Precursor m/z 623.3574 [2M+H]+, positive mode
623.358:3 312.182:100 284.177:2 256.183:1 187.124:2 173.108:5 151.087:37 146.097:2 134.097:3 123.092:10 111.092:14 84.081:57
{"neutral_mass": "311.1746", "formula": "C17H21N5O", "fragments": "312.182 C17H22N5O+; 134.097 C9H12N+; 84.081 C5H10N+", "groups": "amide; secondary amine; benzene ring; pyrrolidine", "smiles": "Cc1ccc2c(c1)CCN2C(=O)c1cn(CC2CCCN2)nn1", "instrument": "Bruker timsTOF Pro 2", "collision_energy": "stepped 20/40/60 eV", "ccs": "244.8"}
